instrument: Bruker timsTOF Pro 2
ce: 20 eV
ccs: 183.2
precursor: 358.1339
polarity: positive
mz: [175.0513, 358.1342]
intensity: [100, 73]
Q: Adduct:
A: [M+H]+
Q: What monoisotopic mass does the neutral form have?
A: 357.1259
Q: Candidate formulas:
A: C17H19N5O2S (+1.9 ppm), C16H21ClFN3O3 (+3.0 ppm), C15H21FN3O4P (+3.5 ppm); 77 CHNOPSFCl formulas within 10 ppm
Q: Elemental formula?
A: C17H19N5O2S
Q: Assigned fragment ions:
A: 175.0513 C9H7N2O2+
Q: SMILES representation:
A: Cn1c(=O)[nH]c2cc(C(=O)N3CCCN(c4nccs4)CC3)ccc21
Q: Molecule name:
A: 1-methyl-5-[4-(1,3-thiazol-2-yl)-1,4-diazepane-1-carbonyl]-2,3-dihydro-1H-1,3-benzodiazol-2-one
